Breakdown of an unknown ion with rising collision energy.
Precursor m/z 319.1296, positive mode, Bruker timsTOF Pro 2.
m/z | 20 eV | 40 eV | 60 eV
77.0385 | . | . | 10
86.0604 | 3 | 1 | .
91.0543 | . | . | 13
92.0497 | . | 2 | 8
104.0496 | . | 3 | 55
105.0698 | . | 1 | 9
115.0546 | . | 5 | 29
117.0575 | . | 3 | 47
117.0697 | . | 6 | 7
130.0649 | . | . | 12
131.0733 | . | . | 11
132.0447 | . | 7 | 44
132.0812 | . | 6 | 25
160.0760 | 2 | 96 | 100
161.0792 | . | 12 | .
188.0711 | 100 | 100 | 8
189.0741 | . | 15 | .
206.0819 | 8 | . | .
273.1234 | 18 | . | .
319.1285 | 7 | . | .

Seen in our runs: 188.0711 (C11H10NO2+) tops the low-energy scan, 160.0760 (C10H10NO+) tops the high-energy scan.
ADDUCT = [M+H]+
FRAGMENTS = 273.1234 C15H17N2O3+; 188.0711 C11H10NO2+; 160.0760 C10H10NO+; 132.0812 C9H10N+; 132.0447 C8H6NO+; 131.0733 C9H9N+; 130.0649 C9H8N+; 117.0575 C8H7N+
FORMULA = C16H18N2O5
SMILES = O=C(NC1CCOC1C(=O)O)c1cccc(N2CCCC2=O)c1
